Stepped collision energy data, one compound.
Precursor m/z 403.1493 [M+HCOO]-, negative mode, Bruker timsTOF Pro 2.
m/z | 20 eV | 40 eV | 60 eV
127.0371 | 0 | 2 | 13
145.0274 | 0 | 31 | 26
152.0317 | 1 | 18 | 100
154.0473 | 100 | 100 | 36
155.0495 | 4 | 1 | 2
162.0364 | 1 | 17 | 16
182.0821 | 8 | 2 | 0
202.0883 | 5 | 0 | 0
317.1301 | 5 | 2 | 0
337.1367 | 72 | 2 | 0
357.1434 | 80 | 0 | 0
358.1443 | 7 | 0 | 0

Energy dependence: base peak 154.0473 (C8H6F2N-) at low CE -> 152.0317 (C8H4F2N-) at high CE.
Q: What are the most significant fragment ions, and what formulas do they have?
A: 357.1434 C17H20F3N2O3-; 337.1367 C17H19F2N2O3-; 162.0364 C9H5FNO-; 154.0473 C8H6F2N-; 152.0317 C8H4F2N-; 145.0274 C7H4F3-
Q: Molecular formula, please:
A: C17H21F3N2O3
Q: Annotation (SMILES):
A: c1(F)ccc(CCNC(=O)CN2CCCCC(OC)C2=O)c(F)c1F
